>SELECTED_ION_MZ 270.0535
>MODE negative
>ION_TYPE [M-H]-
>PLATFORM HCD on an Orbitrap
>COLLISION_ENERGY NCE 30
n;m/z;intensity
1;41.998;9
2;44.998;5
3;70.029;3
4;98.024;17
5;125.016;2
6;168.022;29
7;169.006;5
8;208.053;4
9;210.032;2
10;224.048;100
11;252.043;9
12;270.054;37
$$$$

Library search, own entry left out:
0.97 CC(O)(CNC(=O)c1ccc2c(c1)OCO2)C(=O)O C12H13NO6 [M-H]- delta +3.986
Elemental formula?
C12H14ClNO4
Assigned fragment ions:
252.043 C12H11ClNO3-; 224.048 C11H11ClNO2-; 208.053 C11H11ClNO-; 168.022 C8H7ClNO-; 98.024 C4H4NO2-; 70.029 C3H4NO-; 44.998 CHO2-; 41.998 CNO-
Any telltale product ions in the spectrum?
41.998 = cyanate
Note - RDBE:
6
Candidate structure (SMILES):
Cc1ccc(C(=O)NCC(C)(O)C(=O)O)cc1Cl
Annotated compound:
3-[(3-chloro-4-methylphenyl)formamido]-2-hydroxy-2-methylpropanoic acid
